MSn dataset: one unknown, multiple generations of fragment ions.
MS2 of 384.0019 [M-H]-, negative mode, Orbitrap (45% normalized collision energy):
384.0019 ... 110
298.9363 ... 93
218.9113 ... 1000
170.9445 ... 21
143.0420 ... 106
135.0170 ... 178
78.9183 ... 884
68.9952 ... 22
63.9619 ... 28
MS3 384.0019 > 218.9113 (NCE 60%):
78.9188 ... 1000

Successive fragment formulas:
C14H15BrN3O3S- -(C8H11N3O)-> C6H4BrO2S-
FORMULA: C14H16BrN3O3S
SMILES: O=S(=O)(Nc1cnn(CC2CCCO2)c1)c1cccc(Br)c1
